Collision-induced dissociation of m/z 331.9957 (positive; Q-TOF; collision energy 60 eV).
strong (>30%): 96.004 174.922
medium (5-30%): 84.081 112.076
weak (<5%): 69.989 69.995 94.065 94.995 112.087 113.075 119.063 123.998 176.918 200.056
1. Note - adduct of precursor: [M+H]+
2. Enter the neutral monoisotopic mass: 330.9878
3. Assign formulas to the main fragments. 174.922 C5H4BrS+, 112.076 C6H10NO+, 96.004 C5H4S+, 94.995 C5H3S+, 84.081 C5H10N+
4. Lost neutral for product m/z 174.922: C7H11NO3
5. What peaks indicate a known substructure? 84.081 = tetrahydropyridinium (piperidine type)
6. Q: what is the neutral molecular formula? C12H14BrNO3S
7. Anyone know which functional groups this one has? carboxylic acid, amide, piperidine, thiophene, aryl bromide
8. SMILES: O=C(O)C1CCCN(C(=O)Cc2ccc(Br)s2)C1
